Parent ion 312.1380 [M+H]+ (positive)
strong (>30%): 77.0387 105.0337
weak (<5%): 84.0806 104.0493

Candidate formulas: C12H15F2N7O (+0.4 ppm), C14H18F5NO (-0.4 ppm), C14H21N3O3S (+1.2 ppm), C12H23F2N3S2 (+1.9 ppm); 35 CHNOPSFCl formulas within 10 ppm. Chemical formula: C14H21N3O3S. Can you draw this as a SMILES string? CN(C)S(=O)(=O)NC1CCCN(C(=O)c2ccccc2)C1. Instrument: Bruker timsTOF Pro 2. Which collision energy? 60 eV. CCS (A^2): 166.3.
